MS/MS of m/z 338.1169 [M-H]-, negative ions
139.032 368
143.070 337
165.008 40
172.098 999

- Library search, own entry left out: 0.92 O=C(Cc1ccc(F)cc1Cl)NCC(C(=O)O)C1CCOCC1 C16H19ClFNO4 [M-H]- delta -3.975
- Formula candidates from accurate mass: C12H19F2N3O6 (0.0 ppm), C17H22ClNO4 (+1.3 ppm), C14H26ClNO4S (-8.6 ppm); 59 CHNOPSFCl formulas within 10 ppm
- Give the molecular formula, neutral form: C17H22ClNO4
- Proper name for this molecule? 3-[2-(2-chloro-3-methylphenyl)acetamido]-2-(oxan-4-yl)propanoic acid
- What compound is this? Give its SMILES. Cc1cccc(CC(=O)NCC(C(=O)O)C2CCOCC2)c1Cl
- Which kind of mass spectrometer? Bruker timsTOF Pro 2
- Energy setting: 60 eV
- Collision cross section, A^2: 180.9
